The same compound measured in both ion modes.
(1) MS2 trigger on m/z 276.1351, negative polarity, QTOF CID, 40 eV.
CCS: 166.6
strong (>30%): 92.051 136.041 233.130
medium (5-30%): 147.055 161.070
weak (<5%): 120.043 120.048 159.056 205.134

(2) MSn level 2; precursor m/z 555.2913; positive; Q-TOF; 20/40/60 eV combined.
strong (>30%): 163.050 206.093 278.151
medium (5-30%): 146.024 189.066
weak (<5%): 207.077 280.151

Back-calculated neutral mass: 277.1424 from 276.1351 as [M-H]-, 277.1420 from 555.2913 as [2M+H]+.
Molecular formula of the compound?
C14H19N3O3
Write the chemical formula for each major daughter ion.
from the [2M+H]+ precursor, 278.151 C14H20N3O3+, 206.093 C10H12N3O2+, 189.066 C10H9N2O2+, 163.050 C8H7N2O2+, 146.024 C8H4NO2+
What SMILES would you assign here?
CC1(C)COCCN1C(=O)c1cccc(NC(N)=O)c1
